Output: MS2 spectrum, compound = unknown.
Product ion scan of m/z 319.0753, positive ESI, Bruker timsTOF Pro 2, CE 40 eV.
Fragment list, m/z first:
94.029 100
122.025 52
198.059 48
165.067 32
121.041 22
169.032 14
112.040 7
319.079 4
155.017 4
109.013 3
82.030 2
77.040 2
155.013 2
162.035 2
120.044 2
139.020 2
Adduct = [M+H]+
Precursor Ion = C15H15N2O4S+
Formula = C15H14N2O4S
Rdbe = 10
Groups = amide; phenol; benzene ring; pyridine
Smiles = O=C(c1ncccc1O)N1CCS(=O)(=O)c2ccccc2C1
Name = 4-(3-hydroxypyridine-2-carbonyl)-2,3,4,5-tetrahydro-1lambda6,4-benzothiazepine-1,1-dione
